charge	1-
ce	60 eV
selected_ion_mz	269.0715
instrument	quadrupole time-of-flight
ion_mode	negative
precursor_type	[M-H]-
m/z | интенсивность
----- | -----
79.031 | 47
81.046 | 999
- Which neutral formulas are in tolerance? C10H14N4O3S (+0.4 ppm), C13H10F4N2 (+2.8 ppm), C7H15FN4O4S (-3.8 ppm), C9H19ClN2O3S (-6.3 ppm); 33 CHNOPSFCl formulas within 10 ppm
- Formula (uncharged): C10H14N4O3S
- What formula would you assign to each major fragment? 81.046 C4H5N2-, 79.031 C4H3N2-
- Inferred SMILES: CC(C)c1cc(NS(=O)(=O)c2cnn(C)c2)no1
